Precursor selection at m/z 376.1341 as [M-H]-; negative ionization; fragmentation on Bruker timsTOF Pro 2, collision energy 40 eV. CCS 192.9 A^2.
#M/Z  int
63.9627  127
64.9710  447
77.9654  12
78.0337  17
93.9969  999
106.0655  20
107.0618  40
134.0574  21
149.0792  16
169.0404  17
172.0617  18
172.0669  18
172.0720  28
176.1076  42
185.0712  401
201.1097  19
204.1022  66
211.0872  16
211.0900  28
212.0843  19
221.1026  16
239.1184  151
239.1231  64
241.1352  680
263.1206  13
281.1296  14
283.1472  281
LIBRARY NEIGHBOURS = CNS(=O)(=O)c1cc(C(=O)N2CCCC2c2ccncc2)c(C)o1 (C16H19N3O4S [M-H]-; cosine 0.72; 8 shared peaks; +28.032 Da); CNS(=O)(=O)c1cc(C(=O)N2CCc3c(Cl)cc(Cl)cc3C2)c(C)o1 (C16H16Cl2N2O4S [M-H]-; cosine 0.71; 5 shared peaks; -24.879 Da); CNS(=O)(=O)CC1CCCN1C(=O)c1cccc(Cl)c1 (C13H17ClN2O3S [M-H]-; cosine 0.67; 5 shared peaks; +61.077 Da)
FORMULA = C18H23N3O4S
FRAGMENTS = 283.1472 C17H19N2O2-; 241.1352 C15H17N2O-; 239.1184 C15H15N2O-; 204.1022 C12H14NO2-; 185.0712 C11H9N2O-; 93.9969 CH4NO2S-; 64.9710 HO2S-; 63.9627 O2S-
SMILES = c1c(S(=O)(=O)NC)oc(C)c1C(=O)N1CCCCCC1c1ccncc1
